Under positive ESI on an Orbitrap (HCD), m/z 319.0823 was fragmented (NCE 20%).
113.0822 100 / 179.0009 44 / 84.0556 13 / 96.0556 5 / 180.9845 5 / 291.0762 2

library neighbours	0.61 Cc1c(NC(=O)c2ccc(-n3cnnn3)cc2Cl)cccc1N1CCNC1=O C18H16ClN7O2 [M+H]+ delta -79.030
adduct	[M+H]+
formula	C12H11ClN8O
fragments	113.0822 C4H9N4+; 96.0556 C4H6N3+; 84.0556 C3H6N3+
smiles	n1ncn(C)c1CNC(=O)c1ccc(-n2cnnn2)cc1Cl
